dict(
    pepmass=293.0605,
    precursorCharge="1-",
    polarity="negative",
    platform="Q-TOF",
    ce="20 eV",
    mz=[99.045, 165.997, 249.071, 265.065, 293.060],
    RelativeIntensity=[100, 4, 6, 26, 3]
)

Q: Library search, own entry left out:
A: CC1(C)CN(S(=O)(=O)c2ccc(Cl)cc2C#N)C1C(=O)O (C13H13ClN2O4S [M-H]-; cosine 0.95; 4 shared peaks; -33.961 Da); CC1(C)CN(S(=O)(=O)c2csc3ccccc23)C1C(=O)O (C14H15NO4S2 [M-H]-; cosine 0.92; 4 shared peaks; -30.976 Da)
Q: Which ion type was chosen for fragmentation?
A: [M-H]-
Q: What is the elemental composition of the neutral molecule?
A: C13H14N2O4S
Q: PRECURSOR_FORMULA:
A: C13H13N2O4S-
Q: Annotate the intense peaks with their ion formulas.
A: 265.065 C12H13N2O3S-, 249.071 C12H13N2O2S-, 165.997 C7H4NO2S-, 99.045 C5H7O2-
Q: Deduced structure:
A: c1(S(=O)(=O)N2CC(C)(C)C2C(=O)O)ccccc1C#N
